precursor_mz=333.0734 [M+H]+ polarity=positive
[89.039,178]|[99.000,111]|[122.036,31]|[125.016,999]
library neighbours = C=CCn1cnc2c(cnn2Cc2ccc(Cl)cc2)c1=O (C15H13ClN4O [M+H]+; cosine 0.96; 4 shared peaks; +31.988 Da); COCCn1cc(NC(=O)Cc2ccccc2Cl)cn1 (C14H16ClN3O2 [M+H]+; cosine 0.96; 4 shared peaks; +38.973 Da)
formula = C13H12ClF3N4O
fragments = 89.039 C7H5+
smiles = C(n1cc(NC(=O)NCc2ccc(Cl)cc2)cn1)C(F)(F)F
instrument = Bruker timsTOF Pro 2
collision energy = 60 eV
ccs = 174.7
